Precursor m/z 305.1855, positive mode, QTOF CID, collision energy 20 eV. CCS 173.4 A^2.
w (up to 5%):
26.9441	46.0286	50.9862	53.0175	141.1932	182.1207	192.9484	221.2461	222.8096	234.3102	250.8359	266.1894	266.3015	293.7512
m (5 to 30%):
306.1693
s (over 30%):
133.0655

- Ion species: [M+H]+
- Which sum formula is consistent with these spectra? C17H24N2O3
- Write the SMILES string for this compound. CNC(=O)C1(COC)CCCN1Cc1ccc2c(c1)CCO2
